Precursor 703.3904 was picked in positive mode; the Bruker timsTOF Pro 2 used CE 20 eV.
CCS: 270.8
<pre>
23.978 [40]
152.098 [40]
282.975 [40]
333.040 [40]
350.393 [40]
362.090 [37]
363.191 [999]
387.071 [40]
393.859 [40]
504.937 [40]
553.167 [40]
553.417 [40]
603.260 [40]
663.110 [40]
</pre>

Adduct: [2M+Na]+
Formula: C18H24N6O
Fragments: 363.191 C18H24N6NaO+
